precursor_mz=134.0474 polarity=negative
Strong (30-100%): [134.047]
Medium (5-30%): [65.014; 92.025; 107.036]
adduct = [M-H]-
neutral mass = 135.0545
formula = C5H5N5
smiles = Nc1ncnc2nc[nH]c12
name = adenine
reported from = Homo sapiens, Escherichia coli, Caenorhabditis elegans, among others
instrument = Orbitrap ID-X
collision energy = stepped or merged NCE 20/45/60
